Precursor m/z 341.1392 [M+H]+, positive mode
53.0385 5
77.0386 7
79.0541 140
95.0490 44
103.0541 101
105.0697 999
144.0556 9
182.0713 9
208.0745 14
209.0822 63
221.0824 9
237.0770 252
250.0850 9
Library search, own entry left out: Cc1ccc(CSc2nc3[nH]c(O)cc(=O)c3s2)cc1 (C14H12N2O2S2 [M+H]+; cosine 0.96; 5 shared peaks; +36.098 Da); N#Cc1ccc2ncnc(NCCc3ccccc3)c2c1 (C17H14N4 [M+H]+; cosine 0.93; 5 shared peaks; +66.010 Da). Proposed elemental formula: C21H16N4O. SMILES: c1ccc(CCn2c(-c3ccco3)nc3nc4ccccc4nc32)cc1. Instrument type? Orbitrap ID-X. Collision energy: NCE 60%.
